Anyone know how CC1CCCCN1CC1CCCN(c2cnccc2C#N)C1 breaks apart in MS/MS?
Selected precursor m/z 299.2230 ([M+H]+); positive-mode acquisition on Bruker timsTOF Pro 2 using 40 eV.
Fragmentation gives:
short, ≤ 5 % | 183.0921 [C12H11N2+], 172.0878 [C10H10N3+], 158.0715 [C9H8N3+]
medium, 5–30 % | 299.2229 [C18H27N4+], 200.1186 [C12H14N3+], 132.0558 [C7H6N3+]
tall, > 30 % | 146.0717 [C8H8N3+], 112.1124 [C7H14N+]
